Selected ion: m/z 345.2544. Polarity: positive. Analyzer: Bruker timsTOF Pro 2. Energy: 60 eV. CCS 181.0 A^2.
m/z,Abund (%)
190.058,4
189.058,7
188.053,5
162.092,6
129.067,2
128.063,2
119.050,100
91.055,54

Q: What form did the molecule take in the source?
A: [M+H]+
Q: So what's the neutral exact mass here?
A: 344.2464
Q: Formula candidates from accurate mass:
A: C21H32N2O2 (+2.2 ppm), C16H33ClN6 (+4.7 ppm), C26H32 (-9.5 ppm); 15 CHNOPSFCl formulas within 10 ppm
Q: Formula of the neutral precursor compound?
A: C21H32N2O2
Q: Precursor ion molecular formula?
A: C21H33N2O2+
Q: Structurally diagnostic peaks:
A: 91.055 = benzyl/tropylium
Q: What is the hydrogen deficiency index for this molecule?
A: 7
Q: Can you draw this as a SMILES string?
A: C1CCC(C2CCCN2Cc2cccc(C(=O)N(C)C)c2)C(C)(O)C1
